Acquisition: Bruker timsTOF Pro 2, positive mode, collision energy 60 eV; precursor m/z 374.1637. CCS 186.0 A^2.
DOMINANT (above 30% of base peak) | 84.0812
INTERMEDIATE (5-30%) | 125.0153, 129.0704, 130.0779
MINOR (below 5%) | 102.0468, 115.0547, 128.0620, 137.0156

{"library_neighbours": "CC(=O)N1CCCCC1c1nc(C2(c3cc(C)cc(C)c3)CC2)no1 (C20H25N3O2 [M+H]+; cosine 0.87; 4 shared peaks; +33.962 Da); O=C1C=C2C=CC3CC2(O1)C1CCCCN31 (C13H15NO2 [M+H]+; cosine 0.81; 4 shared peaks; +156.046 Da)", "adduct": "[M+H]+", "candidate_formulas": "C20H24ClN3O2 (+1.9 ppm), C26H19N3 (-4.0 ppm), C14H25F2NO8 (+4.3 ppm), C25H24ClN (-8.9 ppm); 72 CHNOPSFCl formulas within 10 ppm", "formula": "C20H24ClN3O2", "precursor_ion": "C20H25ClN3O2+", "diagnostic_ions": "125.0153 = chlorobenzyl; 84.0812 = tetrahydropyridinium (piperidine type)", "smiles": "CCC(=O)N1CCCCC1c1nc(C2(c3cccc(Cl)c3)CCC2)no1"}
